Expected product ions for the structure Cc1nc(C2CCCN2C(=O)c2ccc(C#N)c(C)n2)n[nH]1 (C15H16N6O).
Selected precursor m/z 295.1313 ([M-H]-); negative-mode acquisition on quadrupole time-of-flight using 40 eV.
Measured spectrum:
above 30% of base peak | 122.0730 [C6H8N3-] 134.0732 [C7H8N3-]
5-30% | 119.0467
below 5% | 121.0642
